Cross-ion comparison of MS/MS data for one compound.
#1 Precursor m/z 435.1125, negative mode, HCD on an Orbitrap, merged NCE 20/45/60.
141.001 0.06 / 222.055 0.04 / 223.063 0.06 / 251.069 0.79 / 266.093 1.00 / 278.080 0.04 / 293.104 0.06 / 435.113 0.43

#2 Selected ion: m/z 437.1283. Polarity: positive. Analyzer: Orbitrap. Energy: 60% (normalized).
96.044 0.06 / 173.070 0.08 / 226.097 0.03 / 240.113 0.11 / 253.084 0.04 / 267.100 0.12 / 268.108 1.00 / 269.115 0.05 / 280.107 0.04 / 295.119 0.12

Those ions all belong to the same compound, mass 436.1198 from 435.1125 as [M-H]-, 436.1210 from 437.1283 as [M+H]+.
1. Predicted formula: C22H20N4O4S
2. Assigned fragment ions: from the [M-H]- precursor, 293.104 C16H13N4O2-; 266.093 C15H12N3O2-; 141.001 C6H5O2S-
3. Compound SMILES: COc1ccc(-c2cc3nc4c(c(=O)n3[nH]2)CN(S(=O)(=O)c2ccccc2)CC4)cc1
